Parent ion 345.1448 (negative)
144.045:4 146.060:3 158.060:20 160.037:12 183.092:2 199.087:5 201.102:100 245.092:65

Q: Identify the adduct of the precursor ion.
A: [M-H]-
Q: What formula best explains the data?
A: C18H22N2O5
Q: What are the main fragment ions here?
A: 245.092 C13H13N2O3-; 201.102 C12H13N2O-; 199.087 C12H11N2O-; 158.060 C10H8NO-; 144.045 C9H6NO-
Q: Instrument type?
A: Orbitrap ID-X
Q: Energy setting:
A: 60% (normalized)
